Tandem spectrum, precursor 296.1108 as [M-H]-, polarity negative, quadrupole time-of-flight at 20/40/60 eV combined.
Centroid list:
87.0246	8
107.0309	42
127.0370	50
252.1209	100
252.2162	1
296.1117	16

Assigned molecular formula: C15H17F2NO3
Translate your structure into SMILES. O=C(O)CC1CCCCN1C(=O)c1ccc(C(F)F)cc1
